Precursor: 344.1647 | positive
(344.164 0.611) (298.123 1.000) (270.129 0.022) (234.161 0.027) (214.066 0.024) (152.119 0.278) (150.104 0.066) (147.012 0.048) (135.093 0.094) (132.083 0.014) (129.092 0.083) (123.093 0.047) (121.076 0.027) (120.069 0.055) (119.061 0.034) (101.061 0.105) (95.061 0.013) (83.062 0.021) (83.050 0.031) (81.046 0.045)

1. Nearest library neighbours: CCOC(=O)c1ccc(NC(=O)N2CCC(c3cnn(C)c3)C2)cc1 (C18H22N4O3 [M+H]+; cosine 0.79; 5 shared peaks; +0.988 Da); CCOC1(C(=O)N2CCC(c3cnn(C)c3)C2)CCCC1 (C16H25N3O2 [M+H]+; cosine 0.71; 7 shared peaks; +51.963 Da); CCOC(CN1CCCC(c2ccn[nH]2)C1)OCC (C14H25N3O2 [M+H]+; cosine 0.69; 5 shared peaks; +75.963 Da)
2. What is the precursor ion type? [M+H]+
3. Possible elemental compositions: C14H23FN5O2P (+0.2 ppm), C15H25N3O4S (+2.5 ppm), C20H22FNO3 (-2.8 ppm), C10H26ClN7O2S (+5.0 ppm), C13H28ClFN3O2P (-5.1 ppm); 52 CHNOPSFCl formulas within 10 ppm
4. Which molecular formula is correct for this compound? C15H25N3O4S
5. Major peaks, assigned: 298.123 C13H20N3O3S+; 152.119 C8H14N3+; 135.093 C8H11N2+; 129.092 C7H13O2+; 101.061 C5H9O2+
6. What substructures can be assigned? ester, sulfonamide, piperidine, pyrazole
7. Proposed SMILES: CCOC(=O)CCCCS(=O)(=O)N1CCCC(c2ccn[nH]2)C1
8. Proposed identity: ethyl 5-{[3-(1H-pyrazol-5-yl)piperidin-1-yl]sulfonyl}pentanoate
9. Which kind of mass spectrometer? Bruker timsTOF Pro 2
10. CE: 20/40/60 eV combined
11. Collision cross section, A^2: 177.1
